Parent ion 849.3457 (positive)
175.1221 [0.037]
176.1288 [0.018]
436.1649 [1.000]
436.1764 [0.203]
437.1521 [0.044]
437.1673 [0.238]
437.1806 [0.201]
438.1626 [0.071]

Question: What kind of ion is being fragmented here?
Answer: [2M+Na]+
Question: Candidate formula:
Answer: C22H27N3O3S
Question: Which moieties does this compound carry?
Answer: amide, aniline nitrogen, sulfonamide, benzene ring
Question: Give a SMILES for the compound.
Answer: CC(=O)N1CCCc2cc(S(=O)(=O)N3c4ccccc4N(C)CCC3C)ccc21
Question: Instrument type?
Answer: Bruker timsTOF Pro 2
Question: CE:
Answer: 40 eV
Question: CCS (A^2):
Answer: 274.7
